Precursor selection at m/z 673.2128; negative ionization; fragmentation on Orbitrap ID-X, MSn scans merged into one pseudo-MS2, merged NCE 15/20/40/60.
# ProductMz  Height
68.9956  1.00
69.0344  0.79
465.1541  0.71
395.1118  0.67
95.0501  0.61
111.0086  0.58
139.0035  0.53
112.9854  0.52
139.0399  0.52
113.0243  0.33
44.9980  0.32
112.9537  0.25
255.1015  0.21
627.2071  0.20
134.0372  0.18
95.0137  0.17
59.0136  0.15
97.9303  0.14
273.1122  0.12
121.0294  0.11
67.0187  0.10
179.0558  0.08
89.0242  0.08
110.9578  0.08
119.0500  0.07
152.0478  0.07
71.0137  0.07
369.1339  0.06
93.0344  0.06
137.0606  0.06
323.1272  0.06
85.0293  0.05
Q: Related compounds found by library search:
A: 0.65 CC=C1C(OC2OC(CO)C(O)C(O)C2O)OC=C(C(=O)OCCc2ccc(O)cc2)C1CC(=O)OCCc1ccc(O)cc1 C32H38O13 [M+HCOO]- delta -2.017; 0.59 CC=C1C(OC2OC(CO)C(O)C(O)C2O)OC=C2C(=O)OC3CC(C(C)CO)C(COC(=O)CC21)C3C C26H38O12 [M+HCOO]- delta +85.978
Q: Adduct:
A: [M+HCOO]-
Q: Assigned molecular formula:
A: C32H36O13
Q: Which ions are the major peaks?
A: 465.1541 C26H25O8-, 395.1118 C22H19O7-, 139.0399 C7H7O3-, 139.0035 C6H3O4-, 113.0243 C5H5O3-, 111.0086 C5H3O3-, 95.0501 C6H7O-, 69.0344 C4H5O-
Q: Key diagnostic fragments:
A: 113.0243 = hexuronic-acid or hexose ring fragment
Q: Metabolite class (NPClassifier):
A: Terpenoids; Monoterpenoids
Q: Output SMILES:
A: CC=C1C(OC2OC(CO)C(O)C(O)C2O)OC=C2C(=O)OCCc3ccc(O)c(c3)Oc3ccc(cc3)CCOC(=O)CC21
Q: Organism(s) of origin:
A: Fraxinus uhdei
